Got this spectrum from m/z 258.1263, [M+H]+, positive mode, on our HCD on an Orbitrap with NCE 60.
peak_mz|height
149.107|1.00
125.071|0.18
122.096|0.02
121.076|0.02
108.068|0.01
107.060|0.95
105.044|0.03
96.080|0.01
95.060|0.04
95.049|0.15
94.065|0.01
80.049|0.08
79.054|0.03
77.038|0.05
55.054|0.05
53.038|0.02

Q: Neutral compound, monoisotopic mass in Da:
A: 257.1198
Q: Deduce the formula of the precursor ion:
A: C11H20N3O2S+
Q: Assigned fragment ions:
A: 149.107 C9H13N2+, 107.060 C6H7N2+, 55.054 C4H7+
Q: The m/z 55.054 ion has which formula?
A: C4H7+
Q: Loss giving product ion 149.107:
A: C2H7NO2S
Q: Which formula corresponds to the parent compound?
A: C11H19N3O2S
Q: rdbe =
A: 4
Q: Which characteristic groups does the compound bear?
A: sulfonamide; pyrazole
Q: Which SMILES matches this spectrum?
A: CCS(=O)(=O)NC(C)c1cc2n(n1)CCCC2
